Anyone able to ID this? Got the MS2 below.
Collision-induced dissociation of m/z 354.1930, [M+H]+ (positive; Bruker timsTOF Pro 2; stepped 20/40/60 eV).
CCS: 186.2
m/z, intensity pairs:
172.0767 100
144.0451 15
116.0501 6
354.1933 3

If [M+H]+ is correct, the neutral compound is 354.1930 - 1.0073 = 353.1857 Da.
Taking C19H23N5O2 from the 35 candidates at 10 ppm (+1.6 ppm error, RDBE 11).
Interpreting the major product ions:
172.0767 C11H10NO+, loss of C8H14N4O
144.0451 C9H6NO+, loss of C10H18N4O
116.0501 C8H6N+, loss of C11H18N4O2
Substructure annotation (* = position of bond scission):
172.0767 *C(=O)c1cn(CC)c2ccccc12
144.0451 *C(=O)c1cn(*)c2ccccc12
116.0501 *c1cn(*)c2ccccc12
What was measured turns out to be CCn1cc(C(=O)N2CC(OC)C(c3cn(C)nn3)C2)c2ccccc21, i.e. C19H23N5O2.
